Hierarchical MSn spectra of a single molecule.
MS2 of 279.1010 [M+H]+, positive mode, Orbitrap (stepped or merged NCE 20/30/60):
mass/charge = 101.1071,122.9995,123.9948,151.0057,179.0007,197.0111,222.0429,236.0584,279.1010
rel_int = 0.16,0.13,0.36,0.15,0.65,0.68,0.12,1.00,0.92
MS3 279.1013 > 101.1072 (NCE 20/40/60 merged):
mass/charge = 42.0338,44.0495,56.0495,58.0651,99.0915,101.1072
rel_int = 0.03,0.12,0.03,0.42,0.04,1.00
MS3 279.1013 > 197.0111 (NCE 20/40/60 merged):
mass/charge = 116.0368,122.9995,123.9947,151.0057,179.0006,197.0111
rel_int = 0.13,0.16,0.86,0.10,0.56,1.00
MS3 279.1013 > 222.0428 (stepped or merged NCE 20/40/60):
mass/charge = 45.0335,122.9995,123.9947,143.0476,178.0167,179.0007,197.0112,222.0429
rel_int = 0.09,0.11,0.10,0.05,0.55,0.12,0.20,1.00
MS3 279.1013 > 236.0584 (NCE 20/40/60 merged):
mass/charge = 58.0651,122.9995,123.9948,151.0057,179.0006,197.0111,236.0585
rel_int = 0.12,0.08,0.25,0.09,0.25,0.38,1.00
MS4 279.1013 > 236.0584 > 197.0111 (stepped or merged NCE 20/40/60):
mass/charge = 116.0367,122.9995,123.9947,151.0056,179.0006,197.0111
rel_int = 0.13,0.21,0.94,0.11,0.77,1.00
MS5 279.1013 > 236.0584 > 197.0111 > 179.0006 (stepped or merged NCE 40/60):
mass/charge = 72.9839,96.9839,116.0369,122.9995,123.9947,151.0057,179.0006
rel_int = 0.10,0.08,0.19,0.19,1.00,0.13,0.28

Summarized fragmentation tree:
C13H16ClN4O+ -(C8H3ClN2O)-> C5H13N2+
C13H16ClN4O+ -(C3H7N)-> C10H9ClN3O+
C13H16ClN4O+ -(C2H5N)-> C11H11ClN3O+
Identify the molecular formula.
C13H15ClN4O
Structure, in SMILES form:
C(=O)(c1n[nH]c2ccc(Cl)cc12)N1CCN(C)CC1
Molecule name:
5-chloro-3-(4-methylpiperazine-1-carbonyl)-1H-indazole
